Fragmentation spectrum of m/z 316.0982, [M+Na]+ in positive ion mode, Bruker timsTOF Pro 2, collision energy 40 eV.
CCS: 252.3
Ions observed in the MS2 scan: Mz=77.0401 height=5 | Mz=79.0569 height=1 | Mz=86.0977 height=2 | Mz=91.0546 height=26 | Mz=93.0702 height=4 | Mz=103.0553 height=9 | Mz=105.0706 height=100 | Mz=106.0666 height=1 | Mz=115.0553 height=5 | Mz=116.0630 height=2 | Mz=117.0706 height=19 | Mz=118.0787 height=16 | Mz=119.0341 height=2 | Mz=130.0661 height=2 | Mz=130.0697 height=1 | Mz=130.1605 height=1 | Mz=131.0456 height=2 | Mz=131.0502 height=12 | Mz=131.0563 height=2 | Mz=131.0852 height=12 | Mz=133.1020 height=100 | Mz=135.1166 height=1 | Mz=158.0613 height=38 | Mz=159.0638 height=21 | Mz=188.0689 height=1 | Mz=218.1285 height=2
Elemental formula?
C15H19NO3S
Proposed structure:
Cc1cc(CS(=O)(=O)Cc2ccc(C(C)C)cc2)no1
Which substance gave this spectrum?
5-methyl-3-({[4-(propan-2-yl)phenyl]methanesulfonyl}methyl)-1,2-oxazole
